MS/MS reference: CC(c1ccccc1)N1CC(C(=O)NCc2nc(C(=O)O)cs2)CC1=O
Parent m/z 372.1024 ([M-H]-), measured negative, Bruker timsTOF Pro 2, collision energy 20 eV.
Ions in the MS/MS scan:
- 113.018=395
- 287.086=56
- 328.113=1000
- 372.103=94
Ion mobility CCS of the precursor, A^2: 184.5
